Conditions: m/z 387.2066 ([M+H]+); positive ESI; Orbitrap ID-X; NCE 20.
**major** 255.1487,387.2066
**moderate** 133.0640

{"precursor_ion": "C25H27N2O2+", "formula": "C25H26N2O2", "smiles": "CCC(CC)(C1=NC2c3ccccc3CC2O1)C1=NC2c3ccccc3CC2O1"}
